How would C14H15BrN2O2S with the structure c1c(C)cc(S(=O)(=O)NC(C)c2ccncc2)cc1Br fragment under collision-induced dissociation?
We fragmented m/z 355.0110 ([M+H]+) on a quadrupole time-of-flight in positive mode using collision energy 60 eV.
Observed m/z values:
#|Peak m/z|relative abundance
1|79.042|198
2|80.050|646
3|94.066|486
4|104.050|82
5|106.066|60
6|107.061|77
7|121.077|1000
